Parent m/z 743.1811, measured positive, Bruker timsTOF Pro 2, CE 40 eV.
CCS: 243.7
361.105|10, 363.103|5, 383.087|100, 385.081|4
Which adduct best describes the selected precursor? [2M+Na]+
Which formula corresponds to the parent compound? C12H19F3N2O5S
